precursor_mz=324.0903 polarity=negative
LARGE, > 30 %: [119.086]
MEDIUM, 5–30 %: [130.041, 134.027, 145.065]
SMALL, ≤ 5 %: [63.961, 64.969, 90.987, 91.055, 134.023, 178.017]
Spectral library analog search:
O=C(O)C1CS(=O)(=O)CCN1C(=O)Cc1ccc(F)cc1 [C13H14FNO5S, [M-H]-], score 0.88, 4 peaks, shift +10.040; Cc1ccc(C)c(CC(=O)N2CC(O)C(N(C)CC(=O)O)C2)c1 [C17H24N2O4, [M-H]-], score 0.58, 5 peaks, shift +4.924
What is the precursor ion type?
[M-H]-
Formula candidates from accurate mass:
C15H19NO5S (-2.5 ppm), C11H15F4N5S (-2.6 ppm), C12H21Cl2N3O3 (+4.9 ppm), C15H17ClFN3O2 (-5.4 ppm), C9H17F2N7S2 (+6.4 ppm); 53 CHNOPSFCl formulas within 10 ppm
Based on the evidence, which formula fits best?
C15H19NO5S
Formula, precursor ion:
C15H18NO5S-
Name:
4-[2-(2-ethylphenyl)acetyl]-1,1-dioxo-1lambda6-thiomorpholine-3-carboxylic acid
Give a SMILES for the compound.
CCc1ccccc1CC(=O)N1CCS(=O)(=O)CC1C(=O)O
Instrument:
Bruker timsTOF Pro 2
Energy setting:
60 eV
Collision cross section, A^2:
249.2
